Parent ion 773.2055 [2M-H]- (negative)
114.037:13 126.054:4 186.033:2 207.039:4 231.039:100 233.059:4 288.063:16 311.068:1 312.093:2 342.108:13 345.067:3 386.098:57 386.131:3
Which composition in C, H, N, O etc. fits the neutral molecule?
C19H18FN3O3S
Precursor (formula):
C38H35F2N6O6S2-
Unsaturation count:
12
Groups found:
carboxylic acid; amide; benzene ring; thiophene; pyrazole; aryl fluoride
SMILES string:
c1(-n2nc(C)c3cc(C(=O)N(C)C4CC(C(=O)O)C4)sc32)ccc(F)cc1
Instrument:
Bruker timsTOF Pro 2
Energy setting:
60 eV
Collision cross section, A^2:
259.8
